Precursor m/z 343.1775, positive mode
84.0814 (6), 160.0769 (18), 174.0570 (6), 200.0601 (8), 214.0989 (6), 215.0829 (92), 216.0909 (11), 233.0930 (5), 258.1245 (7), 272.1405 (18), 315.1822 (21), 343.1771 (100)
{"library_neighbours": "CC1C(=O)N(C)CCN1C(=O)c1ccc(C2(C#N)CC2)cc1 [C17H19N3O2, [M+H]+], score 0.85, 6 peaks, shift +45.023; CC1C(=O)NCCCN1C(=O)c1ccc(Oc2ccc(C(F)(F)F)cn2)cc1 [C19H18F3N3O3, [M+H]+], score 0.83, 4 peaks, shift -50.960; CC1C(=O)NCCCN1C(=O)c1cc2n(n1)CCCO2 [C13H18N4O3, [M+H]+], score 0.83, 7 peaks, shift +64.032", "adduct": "[M+H]+", "candidate_formulas": "C18H22N4O3 (+3.0 ppm), C14H28ClFN2O4 (-5.7 ppm), C15H23F5N2O (-8.3 ppm), C12H27ClN4O5 (+9.4 ppm), C15H24ClFN6 (-9.6 ppm); 46 CHNOPSFCl formulas within 10 ppm", "formula": "C18H22N4O3", "fragments": "315.1822 C17H23N4O2+; 272.1405 C15H18N3O2+; 215.0829 C12H11N2O2+", "groups": "amide; lactam; methoxy; benzene ring; imidazole", "smiles": "COc1cccc(-c2nc(C(=O)N3CCCNC(=O)C3C)c(C)[nH]2)c1", "instrument": "Bruker timsTOF Pro 2", "collision_energy": "stepped 20/40/60 eV", "ccs": "183.3"}
